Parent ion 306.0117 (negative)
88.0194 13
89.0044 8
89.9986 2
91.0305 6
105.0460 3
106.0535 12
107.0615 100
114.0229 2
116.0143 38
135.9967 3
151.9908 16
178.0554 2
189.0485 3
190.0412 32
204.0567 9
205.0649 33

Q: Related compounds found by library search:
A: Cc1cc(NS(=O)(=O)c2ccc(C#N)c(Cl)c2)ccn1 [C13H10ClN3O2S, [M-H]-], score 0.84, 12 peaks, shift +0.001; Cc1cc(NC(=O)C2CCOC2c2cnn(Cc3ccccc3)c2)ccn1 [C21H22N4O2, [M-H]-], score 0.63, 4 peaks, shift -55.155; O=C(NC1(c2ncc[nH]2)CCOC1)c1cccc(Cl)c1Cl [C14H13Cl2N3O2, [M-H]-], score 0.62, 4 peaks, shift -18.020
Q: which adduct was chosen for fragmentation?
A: [M-H]-
Q: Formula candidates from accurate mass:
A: C7H5F3N7O2P (-1.5 ppm), C13H10ClN3O2S (+2.4 ppm), C14H8F2NO3P (-6.5 ppm); 69 CHNOPSFCl formulas within 10 ppm
Q: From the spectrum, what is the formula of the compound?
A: C13H10ClN3O2S
Q: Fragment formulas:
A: 107.0615 C6H7N2-; 106.0535 C6H6N2-; 105.0460 C6H5N2-; 91.0305 C5H3N2-; 88.0194 C6H2N-
Q: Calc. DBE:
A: 10
Q: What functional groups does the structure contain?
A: nitrile, sulfonamide, benzene ring, pyridine, aryl chloride
Q: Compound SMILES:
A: S(=O)(=O)(Nc1ccncc1C)c1ccc(C#N)c(Cl)c1
Q: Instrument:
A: Bruker timsTOF Pro 2
Q: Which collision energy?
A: 60 eV
Q: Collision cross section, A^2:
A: 164.0
